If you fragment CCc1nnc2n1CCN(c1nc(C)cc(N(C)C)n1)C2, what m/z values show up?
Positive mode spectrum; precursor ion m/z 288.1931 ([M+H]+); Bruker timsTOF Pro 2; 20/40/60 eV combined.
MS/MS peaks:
DOMINANT, >30%:
179.130 [C9H15N4+]; 288.194 [C14H22N7+]
INTERMEDIATE, 5-30%:
95.061 [C5H7N2+]; 107.061 [C6H7N2+]; 109.076 [C6H9N2+]; 110.072 [C5H8N3+]; 136.087 [C7H10N3+]; 165.114 [C8H13N4+]; 177.114 [C9H13N4+]; 191.130 [C10H15N4+]
MINOR, <5%:
80.050; 82.065; 96.056 [C4H6N3+]; 119.061 [C7H7N2+]; 153.114 [C7H13N4+]
CCS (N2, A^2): 170.6
